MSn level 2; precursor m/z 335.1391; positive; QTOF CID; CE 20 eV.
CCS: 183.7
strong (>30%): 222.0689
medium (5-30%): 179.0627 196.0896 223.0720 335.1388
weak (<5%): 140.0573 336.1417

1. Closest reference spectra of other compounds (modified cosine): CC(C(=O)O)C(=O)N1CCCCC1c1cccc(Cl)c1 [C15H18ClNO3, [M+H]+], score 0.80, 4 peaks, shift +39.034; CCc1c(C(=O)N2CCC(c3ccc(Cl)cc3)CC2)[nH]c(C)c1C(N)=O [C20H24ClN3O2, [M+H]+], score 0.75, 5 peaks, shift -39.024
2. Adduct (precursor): [M+H]+
3. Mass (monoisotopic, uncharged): 334.1309
4. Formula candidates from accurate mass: C20H18N2O3 (+0.2 ppm), C12H19F5N2O3 (+0.7 ppm), C13H24ClN4O2P (-2.1 ppm), C15H19ClN6O (+2.8 ppm), C18H17F3N2O (+7.6 ppm); 65 CHNOPSFCl formulas within 10 ppm
5. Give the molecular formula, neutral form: C15H19ClN6O
6. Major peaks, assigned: 222.0689 C12H13ClNO+, 196.0896 C11H15ClN+, 179.0627 C11H12Cl+, 140.0573 C4H6N5O+
7. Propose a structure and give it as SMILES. Cn1nnc(CNC(=O)N2CCC(c3cccc(Cl)c3)CC2)n1
